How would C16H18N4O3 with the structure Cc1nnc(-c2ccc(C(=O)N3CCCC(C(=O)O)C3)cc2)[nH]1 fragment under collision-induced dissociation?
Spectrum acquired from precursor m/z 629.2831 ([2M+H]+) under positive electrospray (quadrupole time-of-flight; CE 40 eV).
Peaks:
m/e | 186.066 | 254.128 | 297.137 | 315.146
norm. int. | 0.87 | 0.10 | 0.11 | 1.00
label | C10H8N3O+ | C15H16N3O+ | C16H17N4O2+ | C16H19N4O3+
CCS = 242.8
